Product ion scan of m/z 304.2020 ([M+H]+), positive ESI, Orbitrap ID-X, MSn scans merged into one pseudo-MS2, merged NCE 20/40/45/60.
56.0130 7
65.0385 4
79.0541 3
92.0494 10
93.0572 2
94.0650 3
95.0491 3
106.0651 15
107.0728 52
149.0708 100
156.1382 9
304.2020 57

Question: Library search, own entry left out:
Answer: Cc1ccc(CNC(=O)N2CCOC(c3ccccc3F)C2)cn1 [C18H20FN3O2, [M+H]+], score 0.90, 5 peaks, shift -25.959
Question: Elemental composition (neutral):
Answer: C17H25N3O2
Question: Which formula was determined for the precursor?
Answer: C17H26N3O2+
Question: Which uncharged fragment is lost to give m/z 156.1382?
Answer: C8H8N2O
Question: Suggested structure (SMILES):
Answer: Cc1cncc(CNC(=O)N2CCCC3(CCOCC3)C2)c1
